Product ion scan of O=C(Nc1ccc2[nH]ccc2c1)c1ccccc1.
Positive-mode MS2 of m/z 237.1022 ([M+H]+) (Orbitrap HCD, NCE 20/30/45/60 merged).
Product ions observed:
53.0385	28
77.0385	68
95.0490	431
105.0334	999
131.0604	74
134.0600	76
219.0923	29
237.1027	541
